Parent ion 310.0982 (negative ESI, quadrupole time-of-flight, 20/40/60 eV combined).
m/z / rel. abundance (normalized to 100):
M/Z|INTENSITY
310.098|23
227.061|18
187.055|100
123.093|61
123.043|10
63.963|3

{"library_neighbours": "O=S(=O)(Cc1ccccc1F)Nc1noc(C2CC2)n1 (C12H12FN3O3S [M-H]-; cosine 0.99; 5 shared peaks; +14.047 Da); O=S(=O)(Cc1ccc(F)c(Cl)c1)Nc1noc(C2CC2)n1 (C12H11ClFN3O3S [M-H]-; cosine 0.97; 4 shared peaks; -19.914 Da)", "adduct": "[M-H]-", "candidate_formulas": "C13H23Cl2NO3 (-0.1 ppm), C12H17N5O3S (+0.9 ppm), C10H19F2N5S2 (+1.6 ppm), C11H19ClF5NO (-6.6 ppm); 42 CHNOPSFCl formulas within 10 ppm", "formula": "C12H17N5O3S", "fragments": "187.055 C7H11N2O2S-, 123.093 C7H11N2-", "smiles": "CC(C)Cn1cnc(S(=O)(=O)Nc2noc(C3CC3)n2)c1"}
